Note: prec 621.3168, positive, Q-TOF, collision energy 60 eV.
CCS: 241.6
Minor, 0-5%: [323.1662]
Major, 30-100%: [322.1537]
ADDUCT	[2M+Na]+
FORMULA	C17H21N3O2
FRAGMENTS	322.1537 C17H21N3NaO2+
